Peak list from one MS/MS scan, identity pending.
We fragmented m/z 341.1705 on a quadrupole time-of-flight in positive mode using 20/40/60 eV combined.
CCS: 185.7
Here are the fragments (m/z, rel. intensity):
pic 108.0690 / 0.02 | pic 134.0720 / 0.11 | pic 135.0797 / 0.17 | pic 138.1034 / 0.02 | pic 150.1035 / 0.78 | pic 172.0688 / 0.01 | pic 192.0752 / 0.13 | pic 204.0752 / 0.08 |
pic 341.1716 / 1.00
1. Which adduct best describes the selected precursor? [M+H]+
2. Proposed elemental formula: C15H19F3N6
3. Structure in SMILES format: C1c2nnc(CNc3cc(C(C)C)ncn3)n2CCC1C(F)(F)F
